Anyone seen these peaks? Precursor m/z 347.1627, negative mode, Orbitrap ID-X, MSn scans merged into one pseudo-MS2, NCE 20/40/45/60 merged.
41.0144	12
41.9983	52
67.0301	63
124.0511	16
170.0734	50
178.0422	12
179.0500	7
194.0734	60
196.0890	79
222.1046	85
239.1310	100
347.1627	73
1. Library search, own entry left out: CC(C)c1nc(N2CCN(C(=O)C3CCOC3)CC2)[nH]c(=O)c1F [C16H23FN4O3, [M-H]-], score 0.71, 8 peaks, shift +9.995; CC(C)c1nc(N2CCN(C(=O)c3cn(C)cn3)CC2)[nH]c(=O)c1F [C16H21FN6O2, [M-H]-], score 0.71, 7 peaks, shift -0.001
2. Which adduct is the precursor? [M-H]-
3. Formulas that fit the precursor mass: C19H20N6O (+0.3 ppm), C24H22F2 (+2.9 ppm), C16H21FN6O2 (-2.9 ppm); 28 CHNOPSFCl formulas within 5 ppm
4. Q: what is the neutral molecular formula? C16H21FN6O2
5. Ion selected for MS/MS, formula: C16H20FN6O2-
6. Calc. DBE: 9
7. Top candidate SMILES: CC(C)c1nc(N2CCN(C(=O)Cn3cccn3)CC2)[nH]c(=O)c1F
